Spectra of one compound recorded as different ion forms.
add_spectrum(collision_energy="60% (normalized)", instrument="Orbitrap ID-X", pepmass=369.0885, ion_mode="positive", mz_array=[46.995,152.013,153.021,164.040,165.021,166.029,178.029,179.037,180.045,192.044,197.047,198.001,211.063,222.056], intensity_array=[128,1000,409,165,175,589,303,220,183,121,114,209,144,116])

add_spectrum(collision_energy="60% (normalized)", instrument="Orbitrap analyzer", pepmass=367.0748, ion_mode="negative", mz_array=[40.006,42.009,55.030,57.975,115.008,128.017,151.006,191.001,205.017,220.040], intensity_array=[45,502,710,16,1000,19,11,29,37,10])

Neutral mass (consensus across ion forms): 368.0812 from 369.0885 as [M+H]+, 368.0821 from 367.0748 as [M-H]-
1. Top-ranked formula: C14H17ClN6O2S
2. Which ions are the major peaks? from the [M+H]+ precursor, 211.063 C10H12ClN2O+; 179.037 C9H8ClN2+; 165.021 C8H6ClN2+; 153.021 C7H6ClN2+; 46.995 CH3S+
3. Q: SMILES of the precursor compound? Cn1nnnc1SCC(=O)Nc1cc(Cl)ccc1N1CCOCC1
